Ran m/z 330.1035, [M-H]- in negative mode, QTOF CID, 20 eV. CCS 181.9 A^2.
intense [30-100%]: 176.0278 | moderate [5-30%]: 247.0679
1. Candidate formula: C15H17N5O2S
2. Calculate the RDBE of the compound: 10
3. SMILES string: CC(Sc1nncn1-c1ccccc1)C(=O)NC(=O)NC1CC1
